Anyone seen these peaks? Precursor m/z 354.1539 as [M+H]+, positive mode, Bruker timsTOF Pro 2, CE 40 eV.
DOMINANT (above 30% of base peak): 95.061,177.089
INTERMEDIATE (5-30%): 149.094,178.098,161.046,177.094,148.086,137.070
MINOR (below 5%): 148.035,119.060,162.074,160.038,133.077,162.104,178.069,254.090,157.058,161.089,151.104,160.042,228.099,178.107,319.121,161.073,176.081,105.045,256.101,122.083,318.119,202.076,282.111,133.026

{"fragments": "178.098 C9H12N3O+; 148.086 C8H10N3+; 95.061 C5H7N2+", "formula": "C16H18F3N5O", "smiles": "Cn1cc(C2NC(=O)CCC2NCc2ncccc2C(F)(F)F)cn1"}
